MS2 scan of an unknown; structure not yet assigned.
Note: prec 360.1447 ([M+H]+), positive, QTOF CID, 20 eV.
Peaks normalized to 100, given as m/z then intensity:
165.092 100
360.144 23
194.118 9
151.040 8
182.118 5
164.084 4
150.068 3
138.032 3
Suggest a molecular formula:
C19H21NO6
Report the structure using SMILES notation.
COc1ccc(CCNC(=O)COc2ccc3c(c2)OCO3)cc1OC
